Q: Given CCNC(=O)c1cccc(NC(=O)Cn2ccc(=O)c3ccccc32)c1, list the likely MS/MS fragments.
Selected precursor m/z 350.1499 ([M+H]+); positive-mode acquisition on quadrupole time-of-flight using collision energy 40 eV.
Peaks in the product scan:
104.050;9 C7H6N+
106.066;9 C7H8N+
132.045;81 C8H6NO+
146.061;45 C9H8NO+
158.061;15 C10H8NO+
159.068;12 C10H9NO+
160.040;11 C9H6NO2+
177.103;18 C10H13N2O+
235.087;7
249.103;26 C16H13N2O+
259.087;11 C17H11N2O+
277.098;37 C17H13N2O2+
287.082;42 C18H11N2O2+
304.109;11 C18H14N3O2+
305.093;100 C18H13N2O3+
350.151;9 C20H20N3O3+
